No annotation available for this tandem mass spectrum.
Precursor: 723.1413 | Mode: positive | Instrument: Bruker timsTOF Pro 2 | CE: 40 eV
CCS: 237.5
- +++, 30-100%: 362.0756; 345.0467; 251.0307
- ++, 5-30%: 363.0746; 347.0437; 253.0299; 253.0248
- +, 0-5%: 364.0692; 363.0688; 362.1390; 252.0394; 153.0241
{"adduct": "[2M+H]+", "formula": "C15H15N5O2S2", "smiles": "NC(=O)c1cnn(CCc2nc3sc4c(c3c(=O)[nH]2)CCSC4)c1"}
